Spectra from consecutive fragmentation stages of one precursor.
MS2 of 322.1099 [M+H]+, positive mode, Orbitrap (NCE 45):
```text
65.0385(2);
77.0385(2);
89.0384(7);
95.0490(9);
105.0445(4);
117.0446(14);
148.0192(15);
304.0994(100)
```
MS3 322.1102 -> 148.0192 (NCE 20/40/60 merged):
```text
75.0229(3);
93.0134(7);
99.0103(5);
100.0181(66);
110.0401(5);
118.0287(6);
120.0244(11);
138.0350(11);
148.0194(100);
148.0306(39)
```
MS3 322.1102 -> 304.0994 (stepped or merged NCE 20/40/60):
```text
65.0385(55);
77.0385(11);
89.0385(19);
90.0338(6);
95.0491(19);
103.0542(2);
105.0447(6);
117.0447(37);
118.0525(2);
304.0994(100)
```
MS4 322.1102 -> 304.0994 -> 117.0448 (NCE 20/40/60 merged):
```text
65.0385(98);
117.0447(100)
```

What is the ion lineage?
C17H13FN5O+ -(C9H10N4)-> C8H3FNO+
C17H13FN5O+ -(H2O)-> C17H11FN5+ -(C10H6FN3)-> C7H5N2+
{"formula": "C17H12FN5O", "smiles": "Cc1nc(NC(=O)c2ccc(C#N)cc2F)nn1-c1ccccc1"}
